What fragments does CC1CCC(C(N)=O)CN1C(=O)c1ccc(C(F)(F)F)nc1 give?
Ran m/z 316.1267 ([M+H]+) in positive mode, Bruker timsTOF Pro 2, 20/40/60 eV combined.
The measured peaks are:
Mass|I
174.0169|100
299.1008|76
146.0217|71
271.1057|37
316.1270|17
192.0272|9
126.0154|9
96.0249|6
81.0705|3
108.0812|3
